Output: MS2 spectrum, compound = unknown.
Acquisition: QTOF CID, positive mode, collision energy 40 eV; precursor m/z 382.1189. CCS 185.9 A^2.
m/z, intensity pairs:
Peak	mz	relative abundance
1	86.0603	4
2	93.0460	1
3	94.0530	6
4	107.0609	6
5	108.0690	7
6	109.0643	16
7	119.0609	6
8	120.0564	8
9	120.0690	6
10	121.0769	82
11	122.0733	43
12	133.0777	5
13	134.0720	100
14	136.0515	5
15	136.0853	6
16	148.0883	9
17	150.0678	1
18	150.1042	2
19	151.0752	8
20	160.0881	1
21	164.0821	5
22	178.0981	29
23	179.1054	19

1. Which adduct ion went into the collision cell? [M+H]+
2. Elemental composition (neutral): C15H19N5O5S
3. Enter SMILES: Cn1c(=O)c(S(=O)(=O)Nc2cccnc2N2CCOCC2)cn(C)c1=O
